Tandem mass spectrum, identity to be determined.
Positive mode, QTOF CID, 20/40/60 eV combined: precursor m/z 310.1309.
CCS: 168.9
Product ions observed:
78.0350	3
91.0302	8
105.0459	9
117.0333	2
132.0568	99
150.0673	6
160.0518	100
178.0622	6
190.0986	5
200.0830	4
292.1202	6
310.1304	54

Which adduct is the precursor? [M+H]+. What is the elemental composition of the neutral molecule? C16H15N5O2. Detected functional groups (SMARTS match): amide, pyridine, imidazole. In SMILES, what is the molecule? CC1CN(C(=O)c2ccnc3c2ncn3C)c2cccnc2O1. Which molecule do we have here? 3-methyl-7-{3-methyl-1H,2H,3H-pyrido[2,3-b][1,4]oxazine-1-carbonyl}-3H-imidazo[4,5-b]pyridine.
